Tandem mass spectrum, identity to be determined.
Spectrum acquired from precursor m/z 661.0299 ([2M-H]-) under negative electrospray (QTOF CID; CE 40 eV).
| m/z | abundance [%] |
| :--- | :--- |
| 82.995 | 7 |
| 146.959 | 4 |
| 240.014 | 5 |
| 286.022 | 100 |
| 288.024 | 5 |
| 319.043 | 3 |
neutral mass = 331.0184
formula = C12H13NO6S2
rdbe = 7
smiles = COCC(NS(=O)(=O)c1csc(C(=O)O)c1)c1ccco1
name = 4-{[1-(furan-2-yl)-2-methoxyethyl]sulfamoyl}thiophene-2-carboxylic acid
